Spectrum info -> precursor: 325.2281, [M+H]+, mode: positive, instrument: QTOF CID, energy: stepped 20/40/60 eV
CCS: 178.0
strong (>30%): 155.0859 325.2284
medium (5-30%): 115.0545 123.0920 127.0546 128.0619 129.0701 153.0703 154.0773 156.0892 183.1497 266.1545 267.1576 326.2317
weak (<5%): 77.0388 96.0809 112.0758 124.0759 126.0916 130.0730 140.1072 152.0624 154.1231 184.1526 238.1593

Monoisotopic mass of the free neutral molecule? 324.2202
PRECURSOR_FORMULA: C21H29N2O+
What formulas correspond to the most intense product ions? 266.1545 C18H20NO+; 155.0859 C12H11+; 153.0703 C12H9+
Give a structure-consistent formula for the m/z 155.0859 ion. C12H11+
What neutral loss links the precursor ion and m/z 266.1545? C3H9N
What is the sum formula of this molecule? C21H28N2O
Rings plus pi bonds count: 9
Which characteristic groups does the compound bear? amide, tertiary amine, benzene ring, piperidine
SMILES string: C(Cc1ccc2ccccc2c1)N1CCC(C(=O)NC(C)C)CC1
